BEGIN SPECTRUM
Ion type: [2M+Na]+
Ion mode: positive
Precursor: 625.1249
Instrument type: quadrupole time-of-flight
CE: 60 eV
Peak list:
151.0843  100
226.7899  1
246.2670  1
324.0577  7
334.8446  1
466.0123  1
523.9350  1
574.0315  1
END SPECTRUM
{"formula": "C10H15N5O2S2", "groups": "amide; urea; thioether; piperidine", "smiles": "CSc1nsc(NC(=O)N2CCCC(C(N)=O)C2)n1"}
